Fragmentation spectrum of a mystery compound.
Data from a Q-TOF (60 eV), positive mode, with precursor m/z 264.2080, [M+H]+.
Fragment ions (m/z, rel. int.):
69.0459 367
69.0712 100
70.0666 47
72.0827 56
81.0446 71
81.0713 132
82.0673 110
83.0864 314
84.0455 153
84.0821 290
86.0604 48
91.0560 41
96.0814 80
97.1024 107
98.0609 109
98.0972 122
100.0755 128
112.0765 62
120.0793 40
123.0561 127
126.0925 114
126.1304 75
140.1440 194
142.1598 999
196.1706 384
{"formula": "C15H25N3O", "smiles": "CC(C)C1CCCN(C(=O)CCn2cccn2)CC1"}
